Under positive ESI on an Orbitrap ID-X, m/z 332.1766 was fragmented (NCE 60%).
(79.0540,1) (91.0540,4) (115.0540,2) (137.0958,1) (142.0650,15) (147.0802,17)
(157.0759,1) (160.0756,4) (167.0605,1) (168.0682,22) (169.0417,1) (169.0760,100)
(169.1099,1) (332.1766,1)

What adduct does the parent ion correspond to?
[M+H]+
Proposed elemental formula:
C21H21N3O
Annotated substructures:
amide, benzene ring, pyridine
Propose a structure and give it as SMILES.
C(C)Cc1ccc(C(=O)NCc2cccnc2-c2ccncc2)cc1
Identity:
N-([2,4'-bipyridin]-3-ylmethyl)-4-propylbenzamide
